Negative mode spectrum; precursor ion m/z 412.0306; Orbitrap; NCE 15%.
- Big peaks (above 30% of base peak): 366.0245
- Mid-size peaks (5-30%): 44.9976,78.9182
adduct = [M+HCOO]-
formula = C18H14BrN3O
fragments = 366.0245 C18H13BrN3O-, 78.9182 Br-
neutral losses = CH2O2 (formic acid from the adduct) to 366.0245
diagnostic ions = 78.9182 = bromide
smiles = O=C(NCc1ccccc1Br)c1ccc(-c2cccnc2)nc1
name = N-[(2-BROMOPHENYL)METHYL]-[2,3'-BIPYRIDINE]-5-CARBOXAMIDE
